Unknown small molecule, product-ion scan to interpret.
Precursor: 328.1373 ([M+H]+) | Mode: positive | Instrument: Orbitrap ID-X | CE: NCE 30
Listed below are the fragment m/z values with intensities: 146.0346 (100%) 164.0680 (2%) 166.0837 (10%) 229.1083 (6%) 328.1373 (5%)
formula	C14H16F3N5O
smiles	O=C(NC1CCN(CC(F)(F)F)CC1)c1cnn2ccncc12
name	N-[1-(2,2,2-trifluoroethyl)piperidin-4-yl]pyrazolo[1,5-a]pyrazine-3-carboxamide
